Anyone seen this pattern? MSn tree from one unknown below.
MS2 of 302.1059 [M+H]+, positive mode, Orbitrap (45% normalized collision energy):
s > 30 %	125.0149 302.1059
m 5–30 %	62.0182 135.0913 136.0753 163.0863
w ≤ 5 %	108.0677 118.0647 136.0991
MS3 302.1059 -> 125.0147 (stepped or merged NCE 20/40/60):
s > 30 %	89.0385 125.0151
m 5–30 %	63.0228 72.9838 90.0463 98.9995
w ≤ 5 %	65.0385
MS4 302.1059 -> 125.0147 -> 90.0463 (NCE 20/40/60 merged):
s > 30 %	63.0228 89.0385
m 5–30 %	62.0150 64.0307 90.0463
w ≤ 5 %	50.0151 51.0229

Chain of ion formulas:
C16H17ClN3O+ -(C9H11N3O)-> C7H6Cl+ -(Cl)-> C7H6+
Question: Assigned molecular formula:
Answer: C16H16ClN3O
Question: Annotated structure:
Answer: O=C(NCc1ccccc1Cl)c1cc2c(nn1)CCCC2
